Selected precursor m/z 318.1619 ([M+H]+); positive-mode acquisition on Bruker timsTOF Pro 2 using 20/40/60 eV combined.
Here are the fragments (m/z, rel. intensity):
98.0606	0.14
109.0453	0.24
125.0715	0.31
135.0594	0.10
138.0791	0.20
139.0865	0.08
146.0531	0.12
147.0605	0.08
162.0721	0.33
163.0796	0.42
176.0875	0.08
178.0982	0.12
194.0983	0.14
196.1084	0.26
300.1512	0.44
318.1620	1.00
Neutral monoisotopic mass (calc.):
317.1540
Detected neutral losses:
H2O (water) to 300.1512
Formula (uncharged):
C17H20FN3O2
Q: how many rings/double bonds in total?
9
Tentative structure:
CCc1cc(O)nc(CN2CC(O)CC2c2ccc(F)cc2)n1
